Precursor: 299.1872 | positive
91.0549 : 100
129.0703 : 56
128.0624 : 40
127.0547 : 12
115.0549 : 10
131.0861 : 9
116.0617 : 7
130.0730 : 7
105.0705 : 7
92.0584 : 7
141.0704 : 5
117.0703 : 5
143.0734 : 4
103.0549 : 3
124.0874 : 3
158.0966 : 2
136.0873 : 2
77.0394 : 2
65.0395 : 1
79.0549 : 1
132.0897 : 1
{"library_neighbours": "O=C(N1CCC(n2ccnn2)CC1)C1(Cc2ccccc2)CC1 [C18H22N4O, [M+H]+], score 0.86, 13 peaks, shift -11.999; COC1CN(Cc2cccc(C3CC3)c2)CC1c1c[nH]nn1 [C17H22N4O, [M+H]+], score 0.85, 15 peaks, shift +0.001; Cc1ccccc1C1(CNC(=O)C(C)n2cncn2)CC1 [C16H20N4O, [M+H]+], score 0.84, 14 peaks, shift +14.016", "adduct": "[M+H]+", "neutral_mass": "298.1794", "formula": "C17H22N4O", "diagnostic_ions": "91.0549 = benzyl/tropylium", "smiles": "OC1CC(c2ccccc2)N(Cc2nnc3n2CCCC3)C1", "instrument": "Bruker timsTOF Pro 2", "collision_energy": "60 eV", "ccs": "172.9"}
